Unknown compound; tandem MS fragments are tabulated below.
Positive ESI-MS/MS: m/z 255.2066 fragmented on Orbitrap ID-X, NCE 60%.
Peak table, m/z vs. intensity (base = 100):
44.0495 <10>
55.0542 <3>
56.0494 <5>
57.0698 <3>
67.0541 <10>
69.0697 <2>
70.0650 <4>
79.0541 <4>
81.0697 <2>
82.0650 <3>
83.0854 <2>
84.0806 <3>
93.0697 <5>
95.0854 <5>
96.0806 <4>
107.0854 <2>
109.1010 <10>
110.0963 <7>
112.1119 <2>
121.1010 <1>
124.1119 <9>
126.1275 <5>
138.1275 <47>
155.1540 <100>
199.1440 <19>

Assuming [M+H]+, subtracting the adduct gives 255.2066 - 1.0073 = 254.1993 Da for the neutral.
A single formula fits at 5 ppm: C14H26N2O2 (-0.4 ppm; RDBE 3).
Interpreting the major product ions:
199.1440 C10H19N2O2+, loss of butene (C4H8)
155.1540 C9H19N2+, loss of a Boc group, as isobutene + CO2 (C5H8O2)
138.1275 C9H16N+, loss of C5H11NO2
124.1119 C8H14N+, loss of C6H13NO2
109.1010 C8H13+, loss of C6H14N2O2
67.0541 C5H7+, loss of C9H20N2O2
44.0495 C2H6N+, loss of C12H21NO2
Likely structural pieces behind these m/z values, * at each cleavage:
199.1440 *OC(=O)N1CCC2(CCCNC2)CC1
155.1540 *N1CCC2(CCCNC2)CC1
138.1275 *CCC1(CC*)CCCNC1
The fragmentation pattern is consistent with CC(C)(C)OC(=O)N1CCC2(CCCNC2)CC1, formula C14H26N2O2.
